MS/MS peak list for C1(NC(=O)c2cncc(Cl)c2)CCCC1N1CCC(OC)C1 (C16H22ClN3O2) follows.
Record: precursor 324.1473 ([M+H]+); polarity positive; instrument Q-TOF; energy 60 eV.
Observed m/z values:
76.0193:8 111.9956:100 114.0111:6 139.9905:47 157.0170:12
Ion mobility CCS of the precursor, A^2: 179.6
